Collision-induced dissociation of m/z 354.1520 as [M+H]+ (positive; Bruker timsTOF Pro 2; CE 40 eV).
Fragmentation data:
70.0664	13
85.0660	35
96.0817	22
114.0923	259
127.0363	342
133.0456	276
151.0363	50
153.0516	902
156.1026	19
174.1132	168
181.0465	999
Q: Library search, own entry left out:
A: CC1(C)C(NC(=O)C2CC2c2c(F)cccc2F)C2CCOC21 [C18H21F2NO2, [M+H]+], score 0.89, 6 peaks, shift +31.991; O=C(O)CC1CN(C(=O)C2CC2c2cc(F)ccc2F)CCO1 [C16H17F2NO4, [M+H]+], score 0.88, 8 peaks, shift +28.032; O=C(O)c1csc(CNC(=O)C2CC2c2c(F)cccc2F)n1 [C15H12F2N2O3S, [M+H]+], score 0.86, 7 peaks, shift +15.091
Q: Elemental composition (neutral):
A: C18H21F2NO4
Q: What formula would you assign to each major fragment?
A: 181.0465 C10H7F2O+, 174.1132 C8H16NO3+, 153.0516 C9H7F2+, 127.0363 C7H5F2+, 114.0923 C6H12NO+
Q: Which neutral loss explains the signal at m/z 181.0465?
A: C8H15NO3
Q: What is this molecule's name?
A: 3-{1-[2-(2,6-difluorophenyl)cyclopropyl]-N-[(oxolan-2-yl)methyl]formamido}propanoic acid
Q: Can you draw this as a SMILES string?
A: O=C(O)CCN(CC1CCCO1)C(=O)C1CC1c1c(F)cccc1F
